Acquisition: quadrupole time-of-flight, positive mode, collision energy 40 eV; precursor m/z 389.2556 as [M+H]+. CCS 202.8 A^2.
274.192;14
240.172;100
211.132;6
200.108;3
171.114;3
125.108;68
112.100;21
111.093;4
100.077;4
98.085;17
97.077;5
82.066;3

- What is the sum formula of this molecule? C21H32N4O3
- What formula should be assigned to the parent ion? C21H33N4O3+
- Which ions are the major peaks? 240.172 C12H22N3O2+; 125.108 C7H13N2+; 112.100 C6H12N2+
- Telltale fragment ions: 100.077 = methylene-morpholinium
- Please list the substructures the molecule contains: amide; tertiary amine; benzene ring; piperazine; morpholine
- Can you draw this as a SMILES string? Cc1ccc(C)c(NC(=O)C(C)N2CCN(CC(=O)N3CCOCC3)CC2)c1
- State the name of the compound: N-(2,5-dimethylphenyl)-2-{4-[2-(morpholin-4-yl)-2-oxoethyl]piperazin-1-yl}propanamide
